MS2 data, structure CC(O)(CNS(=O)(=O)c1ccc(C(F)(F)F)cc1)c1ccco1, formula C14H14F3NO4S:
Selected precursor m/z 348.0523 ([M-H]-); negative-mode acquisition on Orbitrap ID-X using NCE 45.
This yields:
98.0064 9
145.0263 30
160.0371 32
161.0211 32
208.9879 87
216.0632 21
223.9989 100
280.0251 49
